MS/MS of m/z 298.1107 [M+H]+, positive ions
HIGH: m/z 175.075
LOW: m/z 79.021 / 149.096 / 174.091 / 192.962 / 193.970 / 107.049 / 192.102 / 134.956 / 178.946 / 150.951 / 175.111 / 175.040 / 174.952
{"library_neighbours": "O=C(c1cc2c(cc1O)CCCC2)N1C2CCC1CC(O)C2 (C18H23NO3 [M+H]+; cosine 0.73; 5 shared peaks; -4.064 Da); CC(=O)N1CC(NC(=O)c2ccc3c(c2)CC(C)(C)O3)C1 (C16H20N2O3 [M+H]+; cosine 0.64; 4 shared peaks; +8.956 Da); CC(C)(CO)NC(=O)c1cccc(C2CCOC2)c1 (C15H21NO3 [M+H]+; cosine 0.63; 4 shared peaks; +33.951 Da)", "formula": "C14H19NO4S", "fragments": "175.075 C11H11O2+; 79.021 C2H7OS+", "name": "3,3-dimethyl-N-(propane-2-sulfonyl)-2,3-dihydro-1-benzofuran-5-carboxamide", "smiles": "c1cc2c(cc1C(=O)NS(=O)(=O)C(C)C)C(C)(C)CO2", "instrument": "Orbitrap ID-X", "collision_energy": "30% (normalized)"}
